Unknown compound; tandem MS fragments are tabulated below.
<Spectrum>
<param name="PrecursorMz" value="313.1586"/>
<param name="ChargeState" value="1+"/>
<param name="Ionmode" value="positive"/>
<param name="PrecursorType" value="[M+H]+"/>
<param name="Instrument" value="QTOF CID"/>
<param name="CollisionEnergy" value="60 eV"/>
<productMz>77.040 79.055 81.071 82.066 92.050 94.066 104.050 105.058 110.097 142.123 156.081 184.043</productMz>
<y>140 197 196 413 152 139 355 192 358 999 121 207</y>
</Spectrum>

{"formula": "C15H24N2O3S", "smiles": "S(C)(=O)(=O)c1ccccc1NCC1(COC)CCNCC1"}
